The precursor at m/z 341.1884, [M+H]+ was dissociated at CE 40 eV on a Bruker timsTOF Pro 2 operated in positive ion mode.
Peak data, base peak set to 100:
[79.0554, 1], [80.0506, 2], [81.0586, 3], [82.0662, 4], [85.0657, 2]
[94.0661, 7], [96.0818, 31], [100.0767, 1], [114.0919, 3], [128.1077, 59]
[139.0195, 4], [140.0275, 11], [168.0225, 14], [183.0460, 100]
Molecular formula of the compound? C17H25FN2O4
Notes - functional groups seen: amide, methoxy, tertiary amine, benzene ring, pyrrolidine, aryl fluoride
Inferred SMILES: COc1ccc(F)c(C(=O)N(C)CC2CC(OC)CN2C)c1OC
